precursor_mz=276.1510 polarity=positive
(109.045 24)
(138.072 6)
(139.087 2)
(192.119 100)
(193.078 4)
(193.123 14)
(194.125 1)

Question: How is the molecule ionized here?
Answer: [M+H]+
Question: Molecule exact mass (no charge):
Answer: 275.1434
Question: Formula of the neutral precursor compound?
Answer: C15H18FN3O
Question: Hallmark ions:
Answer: 109.045 = fluorobenzyl
Question: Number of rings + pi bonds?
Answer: 8
Question: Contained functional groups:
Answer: tertiary amine; benzene ring; aryl fluoride
Question: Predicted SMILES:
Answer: Cc1nnc(CN(Cc2ccc(F)cc2)CC2CC2)o1
Question: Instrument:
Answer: Bruker timsTOF Pro 2
Question: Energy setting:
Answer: 20 eV
Question: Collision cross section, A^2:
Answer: 162.8
